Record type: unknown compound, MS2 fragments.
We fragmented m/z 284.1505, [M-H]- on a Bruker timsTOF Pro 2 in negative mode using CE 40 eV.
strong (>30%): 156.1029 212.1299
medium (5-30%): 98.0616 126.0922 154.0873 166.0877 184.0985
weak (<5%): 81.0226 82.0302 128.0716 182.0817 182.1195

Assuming [M-H]-, what neutral mass results? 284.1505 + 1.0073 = 285.1578 Da.
Taking C14H23NO5 from the 15 candidates at 10 ppm (+0.5 ppm error, RDBE 4).
Which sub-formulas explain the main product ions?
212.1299 C11H18NO3-, loss of C3H4O2
184.0985 C9H14NO3-, loss of C5H8O2
156.1029 C8H14NO2-, loss of C6H8O3
154.0873 C8H12NO2-, loss of C6H10O3
98.0616 C5H8NO-, loss of C9H14O4
Annotated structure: 3-[1-(2-ethoxycyclopropyl)-N-(oxan-4-yl)formamido]propanoic acid (C14H23NO5), CCOC1CC1C(=O)N(CCC(=O)O)C1CCOCC1
